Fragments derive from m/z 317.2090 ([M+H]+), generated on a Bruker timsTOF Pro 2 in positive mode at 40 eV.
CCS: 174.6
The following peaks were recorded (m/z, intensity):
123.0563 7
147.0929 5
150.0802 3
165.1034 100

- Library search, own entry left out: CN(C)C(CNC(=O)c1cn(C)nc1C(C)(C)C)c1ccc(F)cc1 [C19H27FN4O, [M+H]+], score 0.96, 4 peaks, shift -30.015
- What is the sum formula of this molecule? C16H24N6O
- What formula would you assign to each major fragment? 165.1034 C9H13N2O+, 147.0929 C9H11N2+
- double_bond_equivalents: 8
- SMILES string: Cn1cc(C(=O)N2CCCC(n3ccnn3)C2)c(C(C)(C)C)n1
